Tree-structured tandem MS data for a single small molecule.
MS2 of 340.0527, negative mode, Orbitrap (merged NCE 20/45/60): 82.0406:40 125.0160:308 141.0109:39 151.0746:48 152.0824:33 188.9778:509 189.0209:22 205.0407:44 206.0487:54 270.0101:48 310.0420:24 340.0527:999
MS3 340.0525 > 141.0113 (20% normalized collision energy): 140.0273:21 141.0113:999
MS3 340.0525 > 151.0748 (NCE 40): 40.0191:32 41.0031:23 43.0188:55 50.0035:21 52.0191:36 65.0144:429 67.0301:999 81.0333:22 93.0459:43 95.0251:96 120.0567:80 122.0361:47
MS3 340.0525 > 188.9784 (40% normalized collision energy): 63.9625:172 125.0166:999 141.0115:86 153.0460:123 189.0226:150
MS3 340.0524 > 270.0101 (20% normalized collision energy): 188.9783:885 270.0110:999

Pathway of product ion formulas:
C14H15ClN3O3S- -(C7H6ClO2S)-> C7H9N3O-
C14H15ClN3O3S- -(C7H9N3O)-> C7H6ClO2S-
C14H15ClN3O3S- -(C4H6O)-> C10H9ClN3O2S-
1. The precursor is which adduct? [M-H]-
2. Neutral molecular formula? C14H16ClN3O3S
3. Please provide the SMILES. Cc1cc(S(=O)(=O)Nc2ccnn2C2CCOC2)ccc1Cl
